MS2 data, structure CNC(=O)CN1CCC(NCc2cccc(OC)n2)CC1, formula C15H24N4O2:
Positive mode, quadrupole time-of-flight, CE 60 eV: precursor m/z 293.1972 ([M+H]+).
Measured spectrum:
idx	peak_mz	intensity
1	124.077	5
2	122.061	7
3	107.037	3
4	101.071	6
5	96.081	100
6	94.066	9
7	84.081	22
8	81.057	7
9	80.050	8
10	79.054	4
11	79.042	3
12	77.038	6
13	70.065	2
14	69.070	8
15	68.049	6
16	67.054	5
Ion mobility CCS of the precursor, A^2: 169.5
